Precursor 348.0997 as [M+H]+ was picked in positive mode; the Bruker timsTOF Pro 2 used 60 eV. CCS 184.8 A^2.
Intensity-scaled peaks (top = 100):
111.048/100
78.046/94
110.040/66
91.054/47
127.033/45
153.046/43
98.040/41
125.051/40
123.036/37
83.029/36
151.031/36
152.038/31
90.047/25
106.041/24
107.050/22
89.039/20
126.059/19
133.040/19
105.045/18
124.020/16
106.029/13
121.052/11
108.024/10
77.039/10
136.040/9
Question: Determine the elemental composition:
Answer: C16H14FN3O5
Question: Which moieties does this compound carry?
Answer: amide; methoxy; nitro; carbamate; benzene ring; aryl fluoride
Question: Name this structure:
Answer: methyl N-{2-fluoro-5-[2-(4-nitrophenyl)acetamido]phenyl}carbamate
Question: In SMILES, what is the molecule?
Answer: COC(=O)Nc1cc(NC(=O)Cc2ccc([N+](=O)[O-])cc2)ccc1F
